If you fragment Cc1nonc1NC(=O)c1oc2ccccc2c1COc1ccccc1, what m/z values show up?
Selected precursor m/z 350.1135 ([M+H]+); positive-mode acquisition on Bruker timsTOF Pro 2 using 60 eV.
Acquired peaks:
# S (above 30% of base peak)
116.050 [C8H6N+] / 144.045 [C9H6NO+] / 171.056 / 172.040 [C10H6NO2+]
# M (5-30%)
77.039 [C6H5+] / 89.039 [C7H5+] / 91.055 [C7H7+] / 101.039 [C8H5+] / 102.047 [C8H6+] / 128.050 [C9H6N+] / 130.042 / 156.045 [C10H6NO+]
Ion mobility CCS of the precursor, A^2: 183.2
